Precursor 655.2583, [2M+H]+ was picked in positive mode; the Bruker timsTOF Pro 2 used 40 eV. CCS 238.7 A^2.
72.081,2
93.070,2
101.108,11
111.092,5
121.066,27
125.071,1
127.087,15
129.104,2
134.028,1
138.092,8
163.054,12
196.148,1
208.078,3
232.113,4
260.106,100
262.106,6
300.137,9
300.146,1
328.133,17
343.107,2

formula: C14H21N3O4S
rdbe: 6
smiles: CCC1C(=O)NCCN1S(=O)(=O)N1CCCC1c1ccco1
name: 3-ethyl-4-{[2-(furan-2-yl)pyrrolidin-1-yl]sulfonyl}piperazin-2-one
